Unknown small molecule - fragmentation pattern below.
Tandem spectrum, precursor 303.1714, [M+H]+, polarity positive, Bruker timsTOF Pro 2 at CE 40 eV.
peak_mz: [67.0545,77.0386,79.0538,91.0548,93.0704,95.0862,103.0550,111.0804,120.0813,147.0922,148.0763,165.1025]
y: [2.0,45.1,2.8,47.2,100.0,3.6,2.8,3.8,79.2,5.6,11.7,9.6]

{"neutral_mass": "302.1630", "formula": "C17H22N2O3", "smiles": "CC(C)c1cccc(C(=O)NC2CC3CC(C(=O)O)CC32)n1"}
